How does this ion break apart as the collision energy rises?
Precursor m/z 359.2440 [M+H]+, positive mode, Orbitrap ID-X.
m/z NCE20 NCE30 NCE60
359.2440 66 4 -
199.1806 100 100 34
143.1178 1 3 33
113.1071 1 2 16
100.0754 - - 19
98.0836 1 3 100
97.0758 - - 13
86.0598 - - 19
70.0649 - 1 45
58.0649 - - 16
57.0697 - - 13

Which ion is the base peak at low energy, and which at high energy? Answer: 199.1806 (C11H23N2O+) and 98.0836 (C5H10N2+), respectively.
FRAGMENTS	199.1806 C11H23N2O+; 143.1178 C7H15N2O+; 113.1071 C6H13N2+; 100.0754 C5H10NO+; 98.0836 C5H10N2+; 97.0758 C5H9N2+; 86.0598 C4H8NO+; 70.0649 C4H8N+
FORMULA	C20H30N4O2
SMILES	Cc1ccc(-c2noc(CN3CCN(CC(O)C(C)(C)C)CC3)n2)cc1
